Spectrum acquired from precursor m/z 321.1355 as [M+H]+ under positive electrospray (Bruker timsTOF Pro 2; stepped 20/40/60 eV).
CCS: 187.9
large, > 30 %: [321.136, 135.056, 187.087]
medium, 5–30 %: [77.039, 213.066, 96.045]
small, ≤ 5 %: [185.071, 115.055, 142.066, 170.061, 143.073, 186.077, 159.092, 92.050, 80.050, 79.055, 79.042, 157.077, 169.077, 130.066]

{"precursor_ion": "C18H17N4O2+", "fragments": "187.087 C11H11N2O+; 135.056 C7H7N2O+; 77.039 C6H5+", "diagnostic_ions": "77.039 = phenyl", "formula": "C18H16N4O2", "groups": "amide; benzene ring; pyridine; pyrazole", "smiles": "O=C(Nc1cccc(Oc2ccncc2)c1)c1cc(C2CC2)[nH]n1"}
